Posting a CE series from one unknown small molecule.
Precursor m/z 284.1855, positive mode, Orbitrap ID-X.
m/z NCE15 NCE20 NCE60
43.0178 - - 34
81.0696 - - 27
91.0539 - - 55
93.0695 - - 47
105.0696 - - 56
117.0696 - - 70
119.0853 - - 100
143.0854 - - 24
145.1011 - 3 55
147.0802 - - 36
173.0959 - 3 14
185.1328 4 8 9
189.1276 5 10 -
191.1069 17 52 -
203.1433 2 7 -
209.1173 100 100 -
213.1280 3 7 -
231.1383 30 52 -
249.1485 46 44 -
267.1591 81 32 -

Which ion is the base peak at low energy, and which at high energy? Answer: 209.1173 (C12H17O3+) and 119.0853 (C9H11+), respectively.
- Name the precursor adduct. [M+NH4]+
- Main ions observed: 267.1591 C15H23O4+; 249.1485 C15H21O3+; 231.1383 C15H19O2+; 209.1173 C12H17O3+; 191.1069 C12H15O2+; 173.0959 C12H13O+; 147.0802 C10H11O+; 145.1011 C11H13+
- Give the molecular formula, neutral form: C15H22O4
- Natural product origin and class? Terpenoids; Sesquiterpenoids
- Structure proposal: C1(C(=C)C(=O)O)CCC2(C)CCC(O)C2(C(C)=O)C1
- Compound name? Cyperanic acid
